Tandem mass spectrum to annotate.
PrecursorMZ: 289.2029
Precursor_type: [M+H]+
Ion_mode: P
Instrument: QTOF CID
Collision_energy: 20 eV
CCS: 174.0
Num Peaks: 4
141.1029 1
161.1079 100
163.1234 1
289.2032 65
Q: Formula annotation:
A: C16H24N4O
Q: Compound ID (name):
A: 7-methyl-1-{[6-(pyrrolidin-1-yl)pyridin-3-yl]methyl}-1,4-diazepan-5-one
Q: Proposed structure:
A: CC1CC(=O)NCCN1Cc1ccc(N2CCCC2)nc1
